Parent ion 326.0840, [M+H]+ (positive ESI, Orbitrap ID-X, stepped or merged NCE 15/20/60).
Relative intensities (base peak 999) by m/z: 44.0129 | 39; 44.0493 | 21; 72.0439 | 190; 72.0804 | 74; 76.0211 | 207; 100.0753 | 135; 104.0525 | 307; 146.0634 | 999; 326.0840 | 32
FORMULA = C13H16ClN5OS
SMILES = CCN(CC)C(=O)CSc1nnnn1-c1ccc(Cl)cc1
